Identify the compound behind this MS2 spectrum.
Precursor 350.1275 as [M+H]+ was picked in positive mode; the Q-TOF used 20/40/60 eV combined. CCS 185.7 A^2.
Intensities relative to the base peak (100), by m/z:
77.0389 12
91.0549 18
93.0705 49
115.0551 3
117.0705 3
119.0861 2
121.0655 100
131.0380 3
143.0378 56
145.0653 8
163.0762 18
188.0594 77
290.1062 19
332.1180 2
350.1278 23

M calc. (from [M+H]+): 350.1275 - 1.0073 = 349.1202 Da
Of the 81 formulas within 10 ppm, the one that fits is C17H20ClN3O3 (+2.6 ppm, RDBE 9).
Annotated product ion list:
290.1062 C15H17ClN3O+, loss of acetic acid (C2H4O2)
188.0594 C7H11ClN3O+, loss of C10H10O2
163.0762 C10H11O2+, loss of C7H10ClN3O
145.0653 C10H9O+, loss of C7H12ClN3O2
143.0378 C6H8ClN2+, loss of C11H13NO3
121.0655 C8H9O+, loss of C9H12ClN3O2
93.0705 C7H9+, loss of C10H12ClN3O3
91.0549 C7H7+, loss of C10H14ClN3O3; benzyl/tropylium
77.0389 C6H5+, loss of C11H16ClN3O3; phenyl
Structure: Cc1ccccc1C(CC(=O)O)NC(=O)Cn1nc(C)c(Cl)c1C (C17H20ClN3O3).
